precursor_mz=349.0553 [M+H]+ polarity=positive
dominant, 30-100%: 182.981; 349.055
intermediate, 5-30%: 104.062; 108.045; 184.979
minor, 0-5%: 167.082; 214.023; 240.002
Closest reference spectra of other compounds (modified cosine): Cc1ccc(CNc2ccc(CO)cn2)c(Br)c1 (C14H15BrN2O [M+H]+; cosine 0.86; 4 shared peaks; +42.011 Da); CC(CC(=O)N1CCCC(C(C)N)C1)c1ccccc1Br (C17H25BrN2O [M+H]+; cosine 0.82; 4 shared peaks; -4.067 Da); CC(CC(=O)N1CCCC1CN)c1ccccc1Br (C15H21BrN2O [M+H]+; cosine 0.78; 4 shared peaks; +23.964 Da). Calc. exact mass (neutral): 348.0473. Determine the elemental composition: C16H17BrN2O2. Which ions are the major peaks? 182.981 C8H8Br+, 108.045 C6H6NO+, 104.062 C8H8+. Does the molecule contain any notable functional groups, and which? amide, benzene ring, aryl bromide. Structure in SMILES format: CN(CCc1ccc(Br)cc1)C(=O)c1cc(C2CC2)no1. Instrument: Bruker timsTOF Pro 2. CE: 20 eV. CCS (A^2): 168.4.
